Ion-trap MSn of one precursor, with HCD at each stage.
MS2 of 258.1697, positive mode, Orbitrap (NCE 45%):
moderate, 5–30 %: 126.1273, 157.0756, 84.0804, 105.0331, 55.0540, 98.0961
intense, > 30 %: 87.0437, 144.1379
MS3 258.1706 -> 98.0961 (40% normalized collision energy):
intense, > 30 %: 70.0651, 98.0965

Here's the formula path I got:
C13H24NO4+ -(C7H12O4)-> C6H12N+
Question: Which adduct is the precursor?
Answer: [M+H]+
Question: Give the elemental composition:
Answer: C13H23NO4
Question: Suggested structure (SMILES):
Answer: O=C(C1COCCO1)N1CCC(CC)(CO)CC1
